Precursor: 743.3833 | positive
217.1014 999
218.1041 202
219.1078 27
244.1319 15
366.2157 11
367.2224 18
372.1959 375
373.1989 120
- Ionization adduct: [2M+H]+
- Anyone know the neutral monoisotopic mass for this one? 371.1885
- Give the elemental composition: C25H25NO2
- What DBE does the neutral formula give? 14
- Groups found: amide; benzene ring
- Putative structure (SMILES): O=C(NC(c1ccccc1)c1cccc2ccccc12)C1CC12CCOCC2
- Instrument: Bruker timsTOF Pro 2
- CE: stepped 20/40/60 eV
- CCS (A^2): 275.5
